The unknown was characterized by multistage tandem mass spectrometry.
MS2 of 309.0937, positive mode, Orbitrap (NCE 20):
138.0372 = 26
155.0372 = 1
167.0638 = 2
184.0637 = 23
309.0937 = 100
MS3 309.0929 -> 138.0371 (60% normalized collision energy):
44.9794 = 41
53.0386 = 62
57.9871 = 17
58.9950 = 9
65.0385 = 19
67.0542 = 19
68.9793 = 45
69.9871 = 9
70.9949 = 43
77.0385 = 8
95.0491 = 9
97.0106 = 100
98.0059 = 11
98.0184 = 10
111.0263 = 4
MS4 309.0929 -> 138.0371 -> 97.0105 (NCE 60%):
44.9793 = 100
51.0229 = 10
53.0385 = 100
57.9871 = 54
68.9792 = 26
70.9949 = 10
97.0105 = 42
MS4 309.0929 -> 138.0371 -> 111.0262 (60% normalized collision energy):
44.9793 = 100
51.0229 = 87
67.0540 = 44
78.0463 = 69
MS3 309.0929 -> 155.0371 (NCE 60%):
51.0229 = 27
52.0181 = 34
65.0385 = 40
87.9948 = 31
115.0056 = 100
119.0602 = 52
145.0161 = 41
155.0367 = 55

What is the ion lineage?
C14H18ClN4S+ -(C7H10ClN3)-> C7H8NS+ -(C2H3N)-> C5H5S+
C14H18ClN4S+ -(C7H10ClN3)-> C7H8NS+ -(CHN)-> C6H7S+
C14H18ClN4S+ -(C7H10N2S)-> C7H8ClN2+
Which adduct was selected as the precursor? [M+H]+. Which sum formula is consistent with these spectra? C14H17ClN4S. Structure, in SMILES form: Clc1cnn(CC2CN(Cc3nc4c(s3)CCC4)C2)c1.
